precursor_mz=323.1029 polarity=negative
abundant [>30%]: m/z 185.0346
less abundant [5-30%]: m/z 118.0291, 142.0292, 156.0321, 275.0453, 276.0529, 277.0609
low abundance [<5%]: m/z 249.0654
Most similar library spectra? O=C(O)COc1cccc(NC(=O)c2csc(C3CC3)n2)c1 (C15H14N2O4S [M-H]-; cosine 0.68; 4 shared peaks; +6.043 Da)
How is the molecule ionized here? [M-H]-
Exact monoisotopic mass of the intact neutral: 324.1110
Candidate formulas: C10H21Cl2F3N4 (+2.0 ppm), C18H16N2O4 (-2.6 ppm), C9H15F3N8S (+2.9 ppm), C7H17F4N6O2P (+4.6 ppm); 32 CHNOPSFCl formulas within 5 ppm
Molecular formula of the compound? C18H16N2O4
Precursor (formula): C18H15N2O4-
Annotate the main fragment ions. 277.0609 C16H9N2O3-; 276.0529 C16H8N2O3-; 275.0453 C16H7N2O3-; 249.0654 C15H9N2O2-; 185.0346 C10H5N2O2-; 156.0321 C9H4N2O-; 142.0292 C9H4NO-
Proposed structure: COC(=O)c1ncn(-c2ccc(OC)cc2)c1-c1ccccc1O
Instrument: Orbitrap ID-X
Energy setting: 60% (normalized)
